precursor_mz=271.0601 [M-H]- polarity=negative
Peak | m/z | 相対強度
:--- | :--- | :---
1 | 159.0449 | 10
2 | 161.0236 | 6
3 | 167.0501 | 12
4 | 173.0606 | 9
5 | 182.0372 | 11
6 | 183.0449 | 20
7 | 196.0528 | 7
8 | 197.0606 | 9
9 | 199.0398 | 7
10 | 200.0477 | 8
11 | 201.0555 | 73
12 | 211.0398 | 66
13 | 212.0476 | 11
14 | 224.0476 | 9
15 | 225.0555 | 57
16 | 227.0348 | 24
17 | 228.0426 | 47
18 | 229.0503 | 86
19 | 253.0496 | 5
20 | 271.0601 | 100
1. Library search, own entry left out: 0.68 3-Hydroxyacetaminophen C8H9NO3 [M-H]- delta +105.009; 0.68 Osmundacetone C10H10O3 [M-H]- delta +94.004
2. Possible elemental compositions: C8H15ClF2N4S (-0.1 ppm), C6H11F3N6OS (+2.4 ppm), C9H17ClO7 (+4.0 ppm), C15H12O5 (-4.0 ppm); 18 CHNOPSFCl formulas within 5 ppm
3. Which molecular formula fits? C15H12O5
4. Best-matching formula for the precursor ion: C15H11O5-
5. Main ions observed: 229.0503 C13H9O4-, 228.0426 C13H8O4-, 225.0555 C14H9O3-, 211.0398 C13H7O3-, 201.0555 C12H9O3-
6. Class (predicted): Organic oxygen compounds / Organooxygen compounds
7. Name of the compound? Protosappanin A
8. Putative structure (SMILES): c1c(O)c(O)cc2c1-c1ccc(O)cc1OCC(=O)C2
9. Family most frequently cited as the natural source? Fabaceae
10. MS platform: Orbitrap ID-X, MSn scans merged into one pseudo-MS2
11. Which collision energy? NCE 20/40/45/60 merged
